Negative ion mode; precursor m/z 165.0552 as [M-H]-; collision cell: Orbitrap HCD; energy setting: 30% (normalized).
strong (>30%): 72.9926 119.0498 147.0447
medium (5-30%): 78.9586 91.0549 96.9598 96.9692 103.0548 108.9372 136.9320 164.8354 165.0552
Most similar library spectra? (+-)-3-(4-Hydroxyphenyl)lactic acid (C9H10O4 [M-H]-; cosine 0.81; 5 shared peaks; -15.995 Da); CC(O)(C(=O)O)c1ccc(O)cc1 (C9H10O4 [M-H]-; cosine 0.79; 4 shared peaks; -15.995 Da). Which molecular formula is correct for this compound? C9H10O3. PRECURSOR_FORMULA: C9H9O3-. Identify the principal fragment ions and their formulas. 147.0447 C9H7O2-, 119.0498 C8H7O-, 103.0548 C8H7-, 91.0549 C7H7-, 72.9926 C2HO3-. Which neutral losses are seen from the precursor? H2O (water) to 147.0447, CH2O2 (formic acid (or H2O + CO)) to 119.0498, C7H8 (toluene) to 72.9926. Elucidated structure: O=C(O)C(O)Cc1ccccc1. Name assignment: DL-3-Phenyllactic acid. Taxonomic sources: Grosmannia huntii, Grosmannia crassivaginata.
